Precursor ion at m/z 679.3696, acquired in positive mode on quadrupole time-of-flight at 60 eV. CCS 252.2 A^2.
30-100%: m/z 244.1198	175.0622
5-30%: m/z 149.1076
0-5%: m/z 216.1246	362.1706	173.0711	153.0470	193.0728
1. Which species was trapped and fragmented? [2M+H]+
2. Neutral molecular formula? C17H21N7O
3. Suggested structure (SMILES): Cc1cc(C)n2nc(C(=O)N3CCCC3c3cn(C)nc3C)nc2n1
